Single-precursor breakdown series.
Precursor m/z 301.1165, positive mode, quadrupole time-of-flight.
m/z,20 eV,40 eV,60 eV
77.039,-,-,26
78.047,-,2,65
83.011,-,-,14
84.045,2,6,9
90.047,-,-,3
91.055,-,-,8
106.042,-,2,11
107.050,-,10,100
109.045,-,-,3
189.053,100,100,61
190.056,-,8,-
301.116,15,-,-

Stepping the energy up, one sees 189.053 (C9H8F3O+) lose its lead to 107.050 (C7H7O+).
{"adduct": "[M+H]+", "fragments": "189.053 C9H8F3O+; 107.050 C7H7O+; 106.042 C7H6O+; 83.011 C2H2F3+; 78.047 C6H6+; 77.039 C6H5+", "formula": "C14H15F3N2O2", "smiles": "Cc1ncc(CNCc2ccc(OCC(F)(F)F)cc2)o1"}
